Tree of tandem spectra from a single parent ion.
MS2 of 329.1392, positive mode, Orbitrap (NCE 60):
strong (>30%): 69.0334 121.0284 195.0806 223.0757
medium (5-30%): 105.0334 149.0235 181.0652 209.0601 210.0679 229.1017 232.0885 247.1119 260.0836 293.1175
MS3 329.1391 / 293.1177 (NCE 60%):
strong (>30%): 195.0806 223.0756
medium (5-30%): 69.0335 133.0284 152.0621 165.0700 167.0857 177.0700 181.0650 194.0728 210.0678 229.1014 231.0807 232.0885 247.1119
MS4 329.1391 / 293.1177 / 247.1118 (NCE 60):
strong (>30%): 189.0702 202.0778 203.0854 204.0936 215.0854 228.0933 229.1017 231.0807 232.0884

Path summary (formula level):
C19H21O5+, minus H4O2 gives C19H17O3+, minus CH2O2 gives C18H15O+
- What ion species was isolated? [M+H]+
- Formula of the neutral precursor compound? C19H20O5
- Common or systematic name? Panglimycin C
- Output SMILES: CC1CC(=O)C2=C(CCC3(O)C2C(=O)c2cccc(O)c2C3O)C1
